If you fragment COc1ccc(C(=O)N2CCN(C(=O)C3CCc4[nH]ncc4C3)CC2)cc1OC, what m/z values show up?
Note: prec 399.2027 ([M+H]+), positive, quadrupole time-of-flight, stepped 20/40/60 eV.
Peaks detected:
77.039;4
94.042;2
94.066;2
121.077;14
122.037;3
137.060;7
165.055;100
251.140;5
399.203;14
